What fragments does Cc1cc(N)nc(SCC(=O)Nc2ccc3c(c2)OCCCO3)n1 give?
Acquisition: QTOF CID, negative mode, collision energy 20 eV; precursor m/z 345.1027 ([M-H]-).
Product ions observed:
72.976: 10 C2HOS-
180.023: 10 C7H6N3OS-
212.070: 2
271.121: 100
345.102: 15 C16H17N4O3S-
